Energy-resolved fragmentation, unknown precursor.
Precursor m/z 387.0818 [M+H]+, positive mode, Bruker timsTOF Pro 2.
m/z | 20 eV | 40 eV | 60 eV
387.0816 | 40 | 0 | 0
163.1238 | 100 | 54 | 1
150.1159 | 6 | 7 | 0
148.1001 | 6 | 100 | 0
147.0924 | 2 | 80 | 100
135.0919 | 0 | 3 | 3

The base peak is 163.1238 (C10H15N2+) when the collision energy is low and 147.0924 (C9H11N2+) when it is high.
Fragments	163.1238 C10H15N2+; 148.1001 C9H12N2+; 147.0924 C9H11N2+
Formula	C18H19BrN4O
Smiles	CN(C)c1ccccc1N(C)Cc1nnc(-c2ccccc2Br)o1
Name	N1-{[5-(2-bromophenyl)-1,3,4-oxadiazol-2-yl]methyl}-N1,N2,N2-trimethylbenzene-1,2-diamine
